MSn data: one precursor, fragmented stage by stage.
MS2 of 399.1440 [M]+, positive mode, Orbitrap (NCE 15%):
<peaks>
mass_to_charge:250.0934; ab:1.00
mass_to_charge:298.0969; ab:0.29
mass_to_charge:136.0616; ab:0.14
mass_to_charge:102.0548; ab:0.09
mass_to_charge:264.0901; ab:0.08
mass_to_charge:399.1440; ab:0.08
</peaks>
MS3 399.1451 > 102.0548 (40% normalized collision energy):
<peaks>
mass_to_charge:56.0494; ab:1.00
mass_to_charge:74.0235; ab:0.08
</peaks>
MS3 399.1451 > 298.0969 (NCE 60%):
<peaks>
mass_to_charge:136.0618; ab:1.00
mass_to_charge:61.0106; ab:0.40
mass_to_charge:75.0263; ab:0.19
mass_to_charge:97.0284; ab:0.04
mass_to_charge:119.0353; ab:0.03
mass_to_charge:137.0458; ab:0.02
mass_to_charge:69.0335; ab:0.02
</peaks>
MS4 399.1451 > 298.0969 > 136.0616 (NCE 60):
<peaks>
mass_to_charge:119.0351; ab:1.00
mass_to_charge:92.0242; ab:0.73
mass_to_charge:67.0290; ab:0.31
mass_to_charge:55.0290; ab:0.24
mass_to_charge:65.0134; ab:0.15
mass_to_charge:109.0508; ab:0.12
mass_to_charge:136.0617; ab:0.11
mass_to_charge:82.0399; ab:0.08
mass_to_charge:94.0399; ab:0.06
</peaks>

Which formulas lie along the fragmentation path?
C15H23N6O5S+ -(C11H15N5O3S)-> C4H8NO2+
C15H23N6O5S+ -(C4H7NO2)-> C11H16N5O3S+ -(C6H10O3S)-> C5H6N5+
What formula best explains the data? C15H23N6O5S+
NP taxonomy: Carbohydrates / Nucleosides / Purine nucleos(t)ides
Identity: S-adenosyl-L-methionine
Molecular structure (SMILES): C[S+](CCC(N)C(=O)O)CC1OC(n2cnc3c(N)ncnc32)C(O)C1O
Taxa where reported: Homo sapiens, Arabidopsis thaliana
